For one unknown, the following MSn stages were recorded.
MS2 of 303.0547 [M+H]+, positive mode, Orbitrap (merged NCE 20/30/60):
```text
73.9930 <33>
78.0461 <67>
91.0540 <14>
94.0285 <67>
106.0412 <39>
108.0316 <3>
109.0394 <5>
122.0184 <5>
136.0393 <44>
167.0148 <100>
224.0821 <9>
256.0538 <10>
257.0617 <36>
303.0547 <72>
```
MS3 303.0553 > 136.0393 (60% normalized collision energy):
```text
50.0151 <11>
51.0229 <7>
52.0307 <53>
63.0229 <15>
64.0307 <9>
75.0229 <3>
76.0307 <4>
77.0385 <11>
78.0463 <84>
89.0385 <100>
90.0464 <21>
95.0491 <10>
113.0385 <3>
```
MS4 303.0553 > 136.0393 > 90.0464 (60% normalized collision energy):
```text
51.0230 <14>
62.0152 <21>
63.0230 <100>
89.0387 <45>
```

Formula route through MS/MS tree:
C13H11N4O3S+ -(C6H5N3OS)-> C7H6NO2+ -(NO2)-> C7H6+
State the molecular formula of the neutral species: C13H10N4O3S
Please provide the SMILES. O=[N+]([O-])c1ccc(CSc2n[nH]c(-c3ccco3)n2)cc1
